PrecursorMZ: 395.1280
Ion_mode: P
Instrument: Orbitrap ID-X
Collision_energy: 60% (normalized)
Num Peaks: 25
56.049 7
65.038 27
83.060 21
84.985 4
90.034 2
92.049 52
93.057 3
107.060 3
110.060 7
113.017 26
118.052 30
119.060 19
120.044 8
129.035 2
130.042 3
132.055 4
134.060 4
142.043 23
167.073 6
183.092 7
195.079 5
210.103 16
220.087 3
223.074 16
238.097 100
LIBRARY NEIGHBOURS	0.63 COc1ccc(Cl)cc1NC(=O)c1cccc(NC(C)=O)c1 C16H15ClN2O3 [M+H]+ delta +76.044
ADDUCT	[M+H]+
FORMULA	C19H18N6O2S
SMILES	CCc1nnc(NC(=O)COc2ccc(C)cc2-n2nc3ccccc3n2)s1
